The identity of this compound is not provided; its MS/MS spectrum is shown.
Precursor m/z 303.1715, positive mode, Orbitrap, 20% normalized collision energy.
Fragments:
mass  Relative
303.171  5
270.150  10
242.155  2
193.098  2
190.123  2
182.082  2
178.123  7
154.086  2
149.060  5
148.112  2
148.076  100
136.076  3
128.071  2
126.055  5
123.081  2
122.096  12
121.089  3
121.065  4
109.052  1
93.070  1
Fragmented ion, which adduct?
[M+H]+
Give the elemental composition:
C17H22N2O3
Structure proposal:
CC(C=CC(=O)NO)=CC(C)C(=O)c1ccc(N(C)C)cc1
Molecule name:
trichostatin A
